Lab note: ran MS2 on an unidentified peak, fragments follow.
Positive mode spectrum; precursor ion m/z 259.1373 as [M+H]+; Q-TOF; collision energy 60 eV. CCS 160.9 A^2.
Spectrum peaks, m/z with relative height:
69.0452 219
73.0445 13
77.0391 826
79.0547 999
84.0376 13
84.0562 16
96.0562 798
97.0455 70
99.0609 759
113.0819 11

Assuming [M+H]+, what neutral mass results? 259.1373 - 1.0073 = 258.1300 Da.
Mass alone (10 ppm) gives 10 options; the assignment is C11H16F2N4O, error +3.1 ppm, RDBE 5.
So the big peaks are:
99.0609 C6H8F+, loss of C5H9FN4O
96.0562 C4H6N3+, loss of C7H11F2NO
79.0547 C6H7+, loss of C5H10F2N4O
77.0391 C6H5+, loss of C5H12F2N4O
Our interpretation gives 4,4-difluoro-N-[(1-methyl-1H-1,2,4-triazol-3-yl)methyl]cyclohexane-1-carboxamide (C11H16F2N4O): Cn1cnc(CNC(=O)C2CCC(F)(F)CC2)n1
